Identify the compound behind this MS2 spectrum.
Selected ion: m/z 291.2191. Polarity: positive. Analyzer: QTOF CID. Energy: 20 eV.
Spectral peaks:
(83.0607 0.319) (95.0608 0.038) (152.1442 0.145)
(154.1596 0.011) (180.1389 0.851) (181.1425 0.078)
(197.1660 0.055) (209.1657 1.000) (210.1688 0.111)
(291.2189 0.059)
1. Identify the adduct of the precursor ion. [M+H]+
2. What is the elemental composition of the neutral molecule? C16H26N4O
3. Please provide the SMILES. Cc1n[nH]cc1CNC(=O)N1CCCC2(CCCCC2)C1
4. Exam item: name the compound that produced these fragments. N-[(3-methyl-1H-pyrazol-4-yl)methyl]-2-azaspiro[5.5]undecane-2-carboxamide
